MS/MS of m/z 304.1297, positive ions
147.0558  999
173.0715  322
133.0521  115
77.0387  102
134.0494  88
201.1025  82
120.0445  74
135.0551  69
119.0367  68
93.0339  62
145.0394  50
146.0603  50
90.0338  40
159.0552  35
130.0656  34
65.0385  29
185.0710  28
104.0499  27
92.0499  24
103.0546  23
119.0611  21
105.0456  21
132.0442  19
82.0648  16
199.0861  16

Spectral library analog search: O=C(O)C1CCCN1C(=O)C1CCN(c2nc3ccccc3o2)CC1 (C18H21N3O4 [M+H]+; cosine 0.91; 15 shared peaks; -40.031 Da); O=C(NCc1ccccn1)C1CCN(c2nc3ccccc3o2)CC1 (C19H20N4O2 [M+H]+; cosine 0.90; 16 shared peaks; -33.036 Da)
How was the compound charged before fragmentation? [M+H]+
Candidate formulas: C15H23ClFNS (+0.2 ppm), C15H17N3O4 (+1.7 ppm), C12H24ClF2NOS (-3.6 ppm), C13H14FN7O (-6.5 ppm); 37 CHNOPSFCl formulas within 10 ppm
What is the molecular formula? C15H17N3O4
Assign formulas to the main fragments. 173.0715 C10H9N2O+; 147.0558 C8H7N2O+; 77.0387 C6H5+
List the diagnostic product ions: 77.0387 = phenyl
Calc. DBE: 9
Top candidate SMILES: NC(=O)COC(=O)C1CCN(c2nc3ccccc3o2)CC1
Instrument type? Bruker timsTOF Pro 2
Which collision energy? 60 eV
Collision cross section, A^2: 161.4
